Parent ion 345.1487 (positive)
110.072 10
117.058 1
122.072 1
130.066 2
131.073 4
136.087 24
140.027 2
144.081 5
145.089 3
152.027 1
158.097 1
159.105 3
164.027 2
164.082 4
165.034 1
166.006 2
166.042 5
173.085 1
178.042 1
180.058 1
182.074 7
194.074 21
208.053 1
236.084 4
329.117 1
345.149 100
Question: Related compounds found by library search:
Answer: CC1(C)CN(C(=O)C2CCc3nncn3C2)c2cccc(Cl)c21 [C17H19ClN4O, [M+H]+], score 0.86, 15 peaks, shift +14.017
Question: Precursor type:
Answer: [M+H]+
Question: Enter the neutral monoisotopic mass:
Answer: 344.1404
Question: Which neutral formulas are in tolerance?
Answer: C18H21ClN4O (+3.0 ppm), C17H25ClO5 (+6.9 ppm), C12H28N2O5S2 (-7.4 ppm), C12H26Cl2N4O3 (+9.4 ppm); 70 CHNOPSFCl formulas within 10 ppm
Question: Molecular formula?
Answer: C18H21ClN4O
Question: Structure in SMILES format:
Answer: O=C(C1CCc2nc(C)nn2C1)N1CC(C)(C)c2ccc(Cl)cc21
Question: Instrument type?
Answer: Bruker timsTOF Pro 2
Question: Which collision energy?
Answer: stepped 20/40/60 eV
